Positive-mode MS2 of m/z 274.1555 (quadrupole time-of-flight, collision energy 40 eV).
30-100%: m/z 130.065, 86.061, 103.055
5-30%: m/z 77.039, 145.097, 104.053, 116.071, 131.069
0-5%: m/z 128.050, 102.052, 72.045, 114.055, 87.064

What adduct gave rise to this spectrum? [M+H]+. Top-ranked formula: C15H19N3O2. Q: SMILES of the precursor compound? CNC(=O)C1CN(C(C)c2cccc(C#N)c2)CCO1.
